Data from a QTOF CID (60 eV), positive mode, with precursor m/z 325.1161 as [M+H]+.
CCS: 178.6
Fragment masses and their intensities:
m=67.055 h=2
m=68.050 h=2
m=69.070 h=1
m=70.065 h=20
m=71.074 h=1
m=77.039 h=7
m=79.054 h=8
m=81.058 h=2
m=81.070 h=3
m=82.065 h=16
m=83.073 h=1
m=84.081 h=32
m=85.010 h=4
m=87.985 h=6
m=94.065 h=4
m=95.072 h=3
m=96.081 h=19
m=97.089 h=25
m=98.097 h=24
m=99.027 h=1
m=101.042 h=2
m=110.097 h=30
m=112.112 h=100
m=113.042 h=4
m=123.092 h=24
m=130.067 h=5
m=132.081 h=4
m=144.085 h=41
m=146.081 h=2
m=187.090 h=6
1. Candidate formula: C14H20N4OS2
2. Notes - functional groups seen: tertiary amine; thioether; piperidine; thiazole
3. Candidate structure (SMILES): n1c(C)sc(-c2nnc(SCC3CCCN(C)C3)o2)c1C
